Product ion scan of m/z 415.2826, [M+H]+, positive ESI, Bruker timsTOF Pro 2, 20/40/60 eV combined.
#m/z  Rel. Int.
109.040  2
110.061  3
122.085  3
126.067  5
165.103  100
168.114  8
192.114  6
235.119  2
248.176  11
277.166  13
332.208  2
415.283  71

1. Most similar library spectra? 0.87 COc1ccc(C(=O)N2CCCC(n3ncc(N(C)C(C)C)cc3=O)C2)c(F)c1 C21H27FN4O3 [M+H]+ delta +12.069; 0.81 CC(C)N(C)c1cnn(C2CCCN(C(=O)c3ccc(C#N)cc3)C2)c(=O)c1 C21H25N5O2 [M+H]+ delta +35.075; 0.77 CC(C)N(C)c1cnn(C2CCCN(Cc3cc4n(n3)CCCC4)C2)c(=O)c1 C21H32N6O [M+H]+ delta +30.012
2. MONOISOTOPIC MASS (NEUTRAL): 414.2743
3. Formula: C22H34N6O2
4. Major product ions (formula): 277.166 C14H21N4O2+, 248.176 C14H22N3O+, 192.114 C10H14N3O+, 168.114 C8H14N3O+, 165.103 C9H13N2O+, 126.067 C5H8N3O+, 110.061 C6H8NO+
5. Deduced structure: CC(C)N(C)c1cnn(C2CCCN(C(=O)c3cc(C(C)(C)C)nn3C)C2)c(=O)c1
